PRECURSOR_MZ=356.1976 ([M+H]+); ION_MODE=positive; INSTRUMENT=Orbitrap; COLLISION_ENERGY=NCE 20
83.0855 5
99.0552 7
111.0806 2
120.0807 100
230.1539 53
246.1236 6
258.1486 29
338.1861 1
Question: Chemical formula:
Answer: C20H25N3O3
Question: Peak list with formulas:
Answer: 258.1486 C16H20NO2+, 246.1236 C13H16N3O2+, 230.1539 C15H20NO+, 120.0807 C8H10N+, 99.0552 C4H7N2O+, 83.0855 C6H11+
Question: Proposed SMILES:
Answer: o1nc(NC(=O)C(Cc2ccccc2)NC(=O)C2CCCCC2)cc1C
